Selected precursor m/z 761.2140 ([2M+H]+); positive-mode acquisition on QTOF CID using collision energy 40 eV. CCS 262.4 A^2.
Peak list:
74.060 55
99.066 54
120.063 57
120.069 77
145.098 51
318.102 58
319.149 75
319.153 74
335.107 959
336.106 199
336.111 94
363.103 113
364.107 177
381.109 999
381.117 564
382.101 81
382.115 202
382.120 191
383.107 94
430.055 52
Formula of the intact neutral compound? C17H20N2O6S. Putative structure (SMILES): CC(O)(CNC(=O)CCNS(=O)(=O)c1ccc2ccccc2c1)C(=O)O.
